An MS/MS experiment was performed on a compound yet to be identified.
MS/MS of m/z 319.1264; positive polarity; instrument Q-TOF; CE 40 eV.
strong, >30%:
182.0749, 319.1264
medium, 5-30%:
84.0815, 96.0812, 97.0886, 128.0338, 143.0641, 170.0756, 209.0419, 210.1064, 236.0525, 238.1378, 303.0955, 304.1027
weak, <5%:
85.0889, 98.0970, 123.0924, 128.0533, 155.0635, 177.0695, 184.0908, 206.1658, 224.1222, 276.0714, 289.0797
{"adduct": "[M+H]+", "precursor_ion": "C12H23N4O2S2+", "fragments": "304.1027 C11H20N4O2S2+; 238.1378 C12H20N3S+; 210.1064 C10H16N3S+; 182.0749 C8H12N3S+; 170.0756 C7H12N3S+; 143.0641 C6H11N2S+; 96.0812 C6H10N+; 84.0815 C5H10N+", "neutral_losses": "CH3 (a methyl radical) to 304.1027", "diagnostic_ions": "84.0815 = tetrahydropyridinium (piperidine type)", "formula": "C12H22N4O2S2", "smiles": "CC(C)(C)c1nsc(N2CCC(CS(N)(=O)=O)CC2)n1"}
